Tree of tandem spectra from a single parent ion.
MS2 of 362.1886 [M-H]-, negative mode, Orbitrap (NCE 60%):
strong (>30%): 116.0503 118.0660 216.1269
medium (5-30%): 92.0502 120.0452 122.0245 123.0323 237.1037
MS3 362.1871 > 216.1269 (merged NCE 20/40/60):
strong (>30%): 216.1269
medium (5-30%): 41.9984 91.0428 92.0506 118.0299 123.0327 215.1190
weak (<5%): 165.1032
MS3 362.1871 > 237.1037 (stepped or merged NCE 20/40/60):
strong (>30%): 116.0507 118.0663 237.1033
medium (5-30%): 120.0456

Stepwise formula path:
C22H24N3O2- -(C9H8NO)-> C13H16N2O-
C22H24N3O2- -(C7H11NO)-> C15H13N2O-
- Give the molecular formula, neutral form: C22H25N3O2
- Structural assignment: c1(C(=O)N2CCc3ccccc32)ccc(NC(=O)CCC2CCNC2)cc1
